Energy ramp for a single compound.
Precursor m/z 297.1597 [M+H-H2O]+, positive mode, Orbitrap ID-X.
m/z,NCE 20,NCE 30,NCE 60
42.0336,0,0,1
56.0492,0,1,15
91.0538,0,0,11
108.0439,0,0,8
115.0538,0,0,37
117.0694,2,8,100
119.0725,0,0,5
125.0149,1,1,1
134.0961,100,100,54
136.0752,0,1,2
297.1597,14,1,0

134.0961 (C9H12N+) rules the low-energy spectrum, and 117.0694 (C9H9+) rules the high-energy one.
Assigned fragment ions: 134.0961 C9H12N+; 117.0694 C9H9+; 115.0538 C9H7+; 91.0538 C7H7+; 56.0492 C3H6N+. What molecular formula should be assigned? C18H22N2O3. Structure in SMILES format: CCOc1ccc(NC(=O)NCC(C)(O)c2ccccc2)cc1.
